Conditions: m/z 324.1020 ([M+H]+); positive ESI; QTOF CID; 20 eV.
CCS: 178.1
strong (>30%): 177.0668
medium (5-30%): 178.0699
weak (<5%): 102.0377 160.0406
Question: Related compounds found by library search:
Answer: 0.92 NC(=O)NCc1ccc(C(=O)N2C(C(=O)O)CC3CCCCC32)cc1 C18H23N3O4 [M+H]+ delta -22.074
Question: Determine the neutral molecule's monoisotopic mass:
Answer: 323.0940
Question: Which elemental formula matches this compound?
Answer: C14H17N3O4S
Question: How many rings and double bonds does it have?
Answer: 8
Question: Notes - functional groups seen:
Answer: carboxylic acid, amide, urea, thioether, benzene ring
Question: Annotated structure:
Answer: c1cc(CNC(N)=O)ccc1C(=O)NC1(C(=O)O)CCSC1
